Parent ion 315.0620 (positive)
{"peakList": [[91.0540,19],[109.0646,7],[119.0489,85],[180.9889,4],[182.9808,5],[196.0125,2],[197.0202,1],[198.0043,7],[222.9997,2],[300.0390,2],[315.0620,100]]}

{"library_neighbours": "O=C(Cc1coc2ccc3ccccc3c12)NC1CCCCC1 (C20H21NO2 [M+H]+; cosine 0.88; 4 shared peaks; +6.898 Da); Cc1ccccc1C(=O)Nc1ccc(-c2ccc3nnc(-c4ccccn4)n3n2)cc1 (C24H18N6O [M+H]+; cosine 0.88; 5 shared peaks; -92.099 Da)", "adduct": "[M+H]+", "neutral_mass": "314.0548", "candidate_formulas": "C16H14N2OS2 (-0.1 ppm), C11H17F2O4PS (-1.9 ppm), C10H11ClF4N4O (-3.3 ppm); 39 CHNOPSFCl formulas within 5 ppm", "formula": "C16H14N2OS2", "fragments": "180.9889 C7H5N2S2+, 119.0489 C8H7O+, 91.0540 C7H7+", "smiles": "CSc1nc2ccc(NC(=O)c3ccccc3C)cc2s1", "instrument": "Orbitrap ID-X", "collision_energy": "merged NCE 20/45/60"}
